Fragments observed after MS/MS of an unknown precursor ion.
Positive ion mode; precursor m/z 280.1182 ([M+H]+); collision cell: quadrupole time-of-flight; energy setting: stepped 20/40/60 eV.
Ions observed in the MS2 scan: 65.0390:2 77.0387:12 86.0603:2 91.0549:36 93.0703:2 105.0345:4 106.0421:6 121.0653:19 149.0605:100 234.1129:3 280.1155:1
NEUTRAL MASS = 279.1107
PRECURSOR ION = C14H18NO5+
FRAGMENTS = 149.0605 C9H9O2+; 121.0653 C8H9O+; 106.0421 C7H6O+; 91.0549 C7H7+; 77.0387 C6H5+
DIAGNOSTIC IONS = 105.0345 = benzoyl; 77.0387 = phenyl
FORMULA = C14H17NO5
RDBE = 7
GROUPS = carboxylic acid, amide, methoxy, benzene ring
SMILES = COc1cc(C(=O)NC2CCOC2C(=O)O)ccc1C
